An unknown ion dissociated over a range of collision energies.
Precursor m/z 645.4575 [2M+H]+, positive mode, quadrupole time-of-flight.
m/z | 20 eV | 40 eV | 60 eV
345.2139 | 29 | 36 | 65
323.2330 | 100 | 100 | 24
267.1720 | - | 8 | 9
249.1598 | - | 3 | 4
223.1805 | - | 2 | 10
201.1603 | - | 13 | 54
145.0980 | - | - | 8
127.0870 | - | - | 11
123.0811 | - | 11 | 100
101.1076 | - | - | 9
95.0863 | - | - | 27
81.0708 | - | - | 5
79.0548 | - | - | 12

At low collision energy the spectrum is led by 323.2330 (C18H31N2O3+); at high energy, 123.0811 (C8H11O+) takes over.
Fragments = 323.2330 C18H31N2O3+, 201.1603 C10H21N2O2+, 127.0870 C6H11N2O+, 123.0811 C8H11O+, 95.0863 C7H11+, 79.0548 C6H7+
Formula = C18H30N2O3
Name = 2-methylpropyl 4-{bicyclo[4.1.0]heptane-7-carbonyl}-1,4-diazepane-1-carboxylate
Smiles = CC(C)COC(=O)N1CCCN(C(=O)C2C3CCCCC32)CC1
